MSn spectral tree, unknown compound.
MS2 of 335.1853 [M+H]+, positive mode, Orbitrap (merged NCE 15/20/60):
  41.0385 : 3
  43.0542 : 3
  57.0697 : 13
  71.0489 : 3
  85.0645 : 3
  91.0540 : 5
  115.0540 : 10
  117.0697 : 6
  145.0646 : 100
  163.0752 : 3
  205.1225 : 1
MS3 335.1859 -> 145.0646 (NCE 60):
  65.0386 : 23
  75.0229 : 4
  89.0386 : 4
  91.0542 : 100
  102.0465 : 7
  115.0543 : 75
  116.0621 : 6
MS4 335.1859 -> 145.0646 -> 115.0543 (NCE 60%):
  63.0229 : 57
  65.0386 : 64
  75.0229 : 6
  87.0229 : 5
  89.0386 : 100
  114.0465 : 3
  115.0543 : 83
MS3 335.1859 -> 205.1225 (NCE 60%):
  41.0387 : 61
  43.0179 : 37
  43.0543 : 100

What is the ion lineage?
C19H27O5+ -(C9H18O4)-> C10H9O+ -(CH2O)-> C9H7+
C19H27O5+ -(C6H10O3)-> C13H17O2+
1. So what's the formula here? C19H26O5
2. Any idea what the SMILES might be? CCC(C)C(=O)Oc1cc(C)ccc1C1(COC(=O)C(C)C)CO1
